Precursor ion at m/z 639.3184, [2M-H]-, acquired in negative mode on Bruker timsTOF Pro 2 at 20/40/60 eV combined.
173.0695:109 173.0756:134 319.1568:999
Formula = C19H20N4O
Fragments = 319.1568 C19H19N4O-
Smiles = Cc1ccc2cc(C(=O)N3CCC(c4ccnnc4)CC3)[nH]c2c1
